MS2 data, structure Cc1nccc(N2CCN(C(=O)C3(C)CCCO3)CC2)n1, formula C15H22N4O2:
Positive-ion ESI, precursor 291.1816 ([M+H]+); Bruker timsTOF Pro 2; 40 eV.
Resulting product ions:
70.065; 43 | 71.060; 49 | 85.065; 607 | 95.060; 111 | 98.060; 577 | 109.076; 142 | 110.072; 148 | 122.071; 36 | 123.079; 139 | 135.079; 25 | 136.087; 1000 | 150.103; 45 | 151.111; 41 | 177.114; 53 | 178.122; 117 | 179.130; 891 | 182.118; 25 | 207.125; 73 | 291.182; 590
